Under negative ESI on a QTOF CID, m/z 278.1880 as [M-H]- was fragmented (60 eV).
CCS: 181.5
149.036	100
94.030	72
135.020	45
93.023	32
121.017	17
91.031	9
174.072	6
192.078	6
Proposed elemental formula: C15H25N3O2
Annotated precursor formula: C15H24N3O2-
Major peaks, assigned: 149.036 C7H5N2O2-, 135.020 C6H3N2O2-, 94.030 C5H4NO-
Output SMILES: CCC(CC)C(CNC(=O)c1ccc(O)nc1)N(C)C
